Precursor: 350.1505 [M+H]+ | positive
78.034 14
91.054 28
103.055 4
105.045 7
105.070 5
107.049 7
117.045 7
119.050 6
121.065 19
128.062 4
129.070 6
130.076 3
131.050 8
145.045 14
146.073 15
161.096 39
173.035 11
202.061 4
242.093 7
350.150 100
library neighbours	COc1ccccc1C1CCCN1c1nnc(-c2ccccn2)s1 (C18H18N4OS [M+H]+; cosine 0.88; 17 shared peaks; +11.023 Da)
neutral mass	349.1426
candidate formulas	C20H19N3O3 (+1.7 ppm), C17H23ClF3NO (+3.4 ppm), C8H19F4N9S (+3.4 ppm); 66 CHNOPSFCl formulas within 10 ppm
formula	C20H19N3O3
smiles	c1cccc(OC)c1C1CCN(C(=O)c2cc(-c3ccccn3)no2)C1
instrument	Bruker timsTOF Pro 2
collision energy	20/40/60 eV combined
ccs	194.7
